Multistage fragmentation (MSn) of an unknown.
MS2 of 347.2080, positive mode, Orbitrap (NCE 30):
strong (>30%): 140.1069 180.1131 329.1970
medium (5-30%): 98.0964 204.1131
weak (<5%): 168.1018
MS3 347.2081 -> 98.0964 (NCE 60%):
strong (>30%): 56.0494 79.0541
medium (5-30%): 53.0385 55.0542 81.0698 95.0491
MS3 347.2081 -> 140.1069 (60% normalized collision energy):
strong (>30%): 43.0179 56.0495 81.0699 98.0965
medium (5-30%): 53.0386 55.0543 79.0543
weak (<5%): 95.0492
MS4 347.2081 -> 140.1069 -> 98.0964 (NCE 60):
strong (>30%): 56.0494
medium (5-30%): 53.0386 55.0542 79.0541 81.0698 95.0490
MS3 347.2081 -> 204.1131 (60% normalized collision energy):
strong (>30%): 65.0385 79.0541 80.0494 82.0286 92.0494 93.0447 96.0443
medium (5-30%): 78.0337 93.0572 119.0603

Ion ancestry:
C18H27N4O3+ -(C12H15N3O3)-> C6H12N+
C18H27N4O3+ -(C10H13N3O2)-> C8H14NO+ -(C2H2O)-> C6H12N+
C18H27N4O3+ -(C7H13NO2)-> C11H14N3O+
1. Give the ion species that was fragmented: [M+H]+
2. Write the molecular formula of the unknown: C18H26N4O3
3. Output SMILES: O=C(C)NC1(C(=O)Nc2ccc(N3CCOCC3)cn2)CCCCC1
